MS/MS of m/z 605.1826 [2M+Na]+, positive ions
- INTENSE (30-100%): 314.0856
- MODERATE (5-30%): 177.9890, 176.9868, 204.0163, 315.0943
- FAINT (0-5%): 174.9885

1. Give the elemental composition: C12H21NO3S2
2. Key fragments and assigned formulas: 314.0856 C12H21NNaO3S2+; 204.0163 C7H10NO2S2+
3. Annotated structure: CCC(C)C(O)CNS(=O)(=O)c1cc(C)c(C)s1
4. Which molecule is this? N-(2-hydroxy-3-methylpentyl)-4,5-dimethylthiophene-2-sulfonamide
5. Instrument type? Bruker timsTOF Pro 2
6. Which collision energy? 60 eV
7. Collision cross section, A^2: 250.1
